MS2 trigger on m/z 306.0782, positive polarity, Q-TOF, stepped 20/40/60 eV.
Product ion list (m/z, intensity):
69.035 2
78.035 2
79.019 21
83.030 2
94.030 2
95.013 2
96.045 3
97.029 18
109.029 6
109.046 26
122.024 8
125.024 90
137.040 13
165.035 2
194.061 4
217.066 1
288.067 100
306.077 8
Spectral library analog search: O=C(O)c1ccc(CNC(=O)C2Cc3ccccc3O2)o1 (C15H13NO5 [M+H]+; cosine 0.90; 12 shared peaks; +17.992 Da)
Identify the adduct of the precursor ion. [M+H]+
Molecular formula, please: C15H12FNO5
Report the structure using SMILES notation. O=C(O)c1ccc(CNC(=O)C2Cc3cccc(F)c3O2)o1
